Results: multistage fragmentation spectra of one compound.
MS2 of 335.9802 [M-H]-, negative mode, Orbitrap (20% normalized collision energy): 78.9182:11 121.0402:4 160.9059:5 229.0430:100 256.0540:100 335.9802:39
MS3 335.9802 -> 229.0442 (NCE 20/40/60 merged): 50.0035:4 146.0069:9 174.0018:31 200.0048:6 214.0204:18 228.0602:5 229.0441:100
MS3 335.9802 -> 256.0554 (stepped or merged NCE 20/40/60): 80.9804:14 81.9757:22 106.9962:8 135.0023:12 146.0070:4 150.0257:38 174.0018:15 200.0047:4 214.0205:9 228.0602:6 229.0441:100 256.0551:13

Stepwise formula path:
C13H11BrN3OS- -(CH2BrN)-> C12H9N2OS-
C13H11BrN3OS- -(BrH)-> C13H10N3OS-
1. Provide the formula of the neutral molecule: C13H12BrN3OS
2. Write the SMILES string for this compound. CCC(=NNC(=O)c1cccnc1)c1ccc(Br)s1
